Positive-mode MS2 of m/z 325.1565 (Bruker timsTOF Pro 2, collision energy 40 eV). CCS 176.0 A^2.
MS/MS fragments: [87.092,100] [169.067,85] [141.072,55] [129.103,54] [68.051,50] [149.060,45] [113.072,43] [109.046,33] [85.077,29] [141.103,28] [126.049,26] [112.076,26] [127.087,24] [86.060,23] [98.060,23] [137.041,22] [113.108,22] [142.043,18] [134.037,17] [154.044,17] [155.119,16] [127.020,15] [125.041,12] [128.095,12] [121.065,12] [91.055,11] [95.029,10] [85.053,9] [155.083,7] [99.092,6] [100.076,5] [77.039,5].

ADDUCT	[M+H]+
CANDIDATE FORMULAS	C16H21FN2O4 (+2.1 ppm), C15H24F3O2P (+8.1 ppm), C14H29O4PS (-9.9 ppm); 42 CHNOPSFCl formulas within 10 ppm
FORMULA	C16H21FN2O4
SMILES	COc1ccc(OC(C)C(=O)N2CCN(C(C)=O)CC2)cc1F
